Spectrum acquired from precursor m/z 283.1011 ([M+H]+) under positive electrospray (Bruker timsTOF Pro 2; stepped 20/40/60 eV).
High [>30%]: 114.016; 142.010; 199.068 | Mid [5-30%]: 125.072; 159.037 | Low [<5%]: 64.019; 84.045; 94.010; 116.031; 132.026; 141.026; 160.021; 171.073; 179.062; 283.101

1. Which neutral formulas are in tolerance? C11H19FO5S (+0.4 ppm), C12H12F2N4O2 (+3.5 ppm), C14H19ClN2S (-6.8 ppm); 32 CHNOPSFCl formulas within 10 ppm
2. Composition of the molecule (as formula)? C12H12F2N4O2
3. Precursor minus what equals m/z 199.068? C3H4N2O
4. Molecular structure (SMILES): Cc1noc(C(C)(C)NC(=O)c2ncc(F)cc2F)n1
